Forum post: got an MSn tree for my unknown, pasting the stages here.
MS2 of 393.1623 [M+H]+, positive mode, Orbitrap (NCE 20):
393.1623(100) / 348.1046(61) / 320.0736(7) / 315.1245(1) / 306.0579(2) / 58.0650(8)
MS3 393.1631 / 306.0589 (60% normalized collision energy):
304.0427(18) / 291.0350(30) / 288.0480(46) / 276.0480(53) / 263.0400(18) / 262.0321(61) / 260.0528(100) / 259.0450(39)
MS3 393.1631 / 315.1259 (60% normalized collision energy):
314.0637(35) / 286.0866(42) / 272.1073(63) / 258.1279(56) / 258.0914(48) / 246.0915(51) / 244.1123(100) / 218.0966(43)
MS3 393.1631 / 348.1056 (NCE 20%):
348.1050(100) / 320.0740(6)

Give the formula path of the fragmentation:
C23H25N2O2S+, minus C5H13N gives C18H12NO2S+
C23H25N2O2S+, minus C2H7N gives C21H18NO2S+
1. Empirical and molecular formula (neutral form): C23H24N2O2S
2. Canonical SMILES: Cc1cc(O)c(-c2ccc(C(C)CN(C)C)cc2)c2c1[nH]c(=O)c1sccc12
